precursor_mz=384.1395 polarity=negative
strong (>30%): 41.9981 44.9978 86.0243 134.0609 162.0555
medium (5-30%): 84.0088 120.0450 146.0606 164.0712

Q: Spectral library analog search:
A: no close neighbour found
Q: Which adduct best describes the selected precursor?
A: [M+HCOO]-
Q: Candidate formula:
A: C15H21N3O6
Q: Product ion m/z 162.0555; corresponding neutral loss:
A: C7H14N2O6
Q: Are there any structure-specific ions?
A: 41.9981 = cyanate
Q: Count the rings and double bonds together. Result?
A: 7
Q: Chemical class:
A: Benzenoids > Benzene and substituted derivatives > Benzoic acids and derivatives
Q: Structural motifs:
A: amide; alcohol; benzene ring
Q: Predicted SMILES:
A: O=C(NCCO)c1cc(C(=O)NCCO)cc(C(=O)NCCO)c1
Q: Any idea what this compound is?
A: LM 22A4
Q: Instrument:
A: Orbitrap ID-X
Q: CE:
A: NCE 60
